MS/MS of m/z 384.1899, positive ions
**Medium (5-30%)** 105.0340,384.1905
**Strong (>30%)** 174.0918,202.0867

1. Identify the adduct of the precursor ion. [M+H]+
2. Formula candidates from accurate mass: C19H24F3N3O2 (+1.5 ppm), C22H21N7 (-8.4 ppm), C17H32F2NO2PS (-8.7 ppm); 68 CHNOPSFCl formulas within 10 ppm
3. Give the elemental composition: C19H24F3N3O2
4. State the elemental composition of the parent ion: C19H25F3N3O2+
5. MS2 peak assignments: 202.0867 C12H12NO2+, 174.0918 C11H12NO+, 105.0340 C7H5O+
6. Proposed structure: O=C(C1CCCN1C(=O)c1ccccc1)N1CCCN(CC(F)(F)F)CC1
7. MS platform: Bruker timsTOF Pro 2
8. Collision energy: 20 eV
9. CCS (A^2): 181.4
